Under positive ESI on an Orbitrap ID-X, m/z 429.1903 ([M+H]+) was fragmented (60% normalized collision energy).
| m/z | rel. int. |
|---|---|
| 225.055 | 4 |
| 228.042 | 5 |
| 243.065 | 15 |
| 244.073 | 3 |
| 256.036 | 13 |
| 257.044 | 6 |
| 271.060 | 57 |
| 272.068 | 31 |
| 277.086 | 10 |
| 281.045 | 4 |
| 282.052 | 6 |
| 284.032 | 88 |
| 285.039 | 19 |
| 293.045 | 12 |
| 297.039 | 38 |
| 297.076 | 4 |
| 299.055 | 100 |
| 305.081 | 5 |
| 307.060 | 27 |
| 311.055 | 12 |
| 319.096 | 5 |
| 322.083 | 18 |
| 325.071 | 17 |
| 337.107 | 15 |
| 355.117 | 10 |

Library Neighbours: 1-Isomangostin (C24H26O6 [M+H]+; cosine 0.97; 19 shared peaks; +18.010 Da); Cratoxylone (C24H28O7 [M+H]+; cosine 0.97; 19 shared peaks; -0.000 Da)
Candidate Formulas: C19H29ClN4O5 (+0.9 ppm), C24H28O7 (-1.1 ppm), C15H30F2N6O2S2 (-2.2 ppm), C21H28N6S2 (+3.1 ppm), C17H33FN2O5S2 (+3.6 ppm); 78 CHNOPSFCl formulas within 5 ppm
Formula: C24H28O7
Fragments: 322.083 C19H14O5+; 307.060 C18H11O5+; 299.055 C16H11O6+; 297.039 C16H9O6+; 285.039 C15H9O6+; 284.032 C15H8O6+; 272.068 C15H12O5+; 271.060 C15H11O5+
Class: Benzopyrans / 1-benzopyrans
Np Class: Shikimates and Phenylpropanoids > Xanthones > Plant xanthones
Smiles: COc1c(O)cc2oc3cc(O)c(CC=C(C)C)c(O)c3c(=O)c2c1CCC(C)(C)O
Name: Garcinone d
Reported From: Garcinia mangostana, Garcinia morella, Garcinia dulcis, Cratoxylum cochinchinense
